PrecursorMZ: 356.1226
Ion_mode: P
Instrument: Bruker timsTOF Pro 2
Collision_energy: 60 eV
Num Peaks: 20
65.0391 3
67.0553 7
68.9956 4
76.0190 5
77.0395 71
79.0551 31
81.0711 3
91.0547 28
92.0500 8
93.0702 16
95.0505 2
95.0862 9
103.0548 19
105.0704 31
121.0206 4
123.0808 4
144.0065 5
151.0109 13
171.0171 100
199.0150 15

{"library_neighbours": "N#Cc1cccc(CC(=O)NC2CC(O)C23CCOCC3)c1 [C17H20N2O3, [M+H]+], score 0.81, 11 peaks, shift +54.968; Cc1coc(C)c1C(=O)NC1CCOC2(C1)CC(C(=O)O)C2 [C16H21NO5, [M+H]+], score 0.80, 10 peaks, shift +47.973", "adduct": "[M+H]+", "formula": "C16H16F3N3O3", "precursor_ion": "C16H17F3N3O3+", "fragments": "171.0171 C7H2F3N2+; 103.0548 C8H7+; 91.0547 C7H7+", "name": "5-cyano-N-[(1R,3R)-3-hydroxy-7-oxaspiro[3.5]nonan-1-yl]-6-(trifluoromethyl)pyridine-3-carboxamide", "smiles": "N#Cc1cc(C(=O)NC2CC(O)C23CCOCC3)cnc1C(F)(F)F"}
